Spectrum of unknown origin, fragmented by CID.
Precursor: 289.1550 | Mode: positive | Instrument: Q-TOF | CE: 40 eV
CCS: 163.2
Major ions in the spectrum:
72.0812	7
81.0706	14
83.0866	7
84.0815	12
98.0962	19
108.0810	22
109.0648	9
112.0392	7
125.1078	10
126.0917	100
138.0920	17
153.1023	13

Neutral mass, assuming [M+H-H2O]+: 289.1550 + 17.0033 = 306.1583 Da.
Of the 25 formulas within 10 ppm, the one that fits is C16H22N2O4 (+1.1 ppm, RDBE 7).
My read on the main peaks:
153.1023 C8H13N2O+, loss of C8H8O2
138.0920 C8H12NO+, loss of C8H9NO2
126.0917 C7H12NO+, loss of C9H9NO2
108.0810 C7H10N+, loss of C9H11NO3
98.0962 C6H12N+, loss of C10H9NO3
84.0815 C5H10N+, loss of C11H11NO3; tetrahydropyridinium (piperidine type)
81.0706 C6H9+, loss of C10H12N2O3
Which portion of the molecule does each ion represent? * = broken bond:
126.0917 *C1CCC(=O)NC1(C)C
Formula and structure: C16H22N2O4; CC1(C)NC(=O)CCC1NC(=O)COc1ccc(CO)cc1
Isomers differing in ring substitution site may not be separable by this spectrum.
